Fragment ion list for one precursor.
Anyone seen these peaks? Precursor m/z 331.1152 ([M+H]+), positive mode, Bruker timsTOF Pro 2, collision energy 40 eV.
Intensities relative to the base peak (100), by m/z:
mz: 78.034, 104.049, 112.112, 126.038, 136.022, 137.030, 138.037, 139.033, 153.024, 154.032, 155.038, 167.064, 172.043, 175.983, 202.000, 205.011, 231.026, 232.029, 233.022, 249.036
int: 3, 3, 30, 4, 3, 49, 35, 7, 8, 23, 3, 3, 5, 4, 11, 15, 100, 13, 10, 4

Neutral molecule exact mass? 330.1072. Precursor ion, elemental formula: C14H23N2O3S2+. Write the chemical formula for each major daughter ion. 231.026 C8H11N2O2S2+, 138.037 C7H8NS+, 137.030 C7H7NS+. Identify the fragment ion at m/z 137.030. C7H7NS+. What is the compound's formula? C14H22N2O3S2. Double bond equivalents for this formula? 5. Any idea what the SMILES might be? CN(C1CCCCC1)S(=O)(=O)c1ccc(SCCO)nc1.
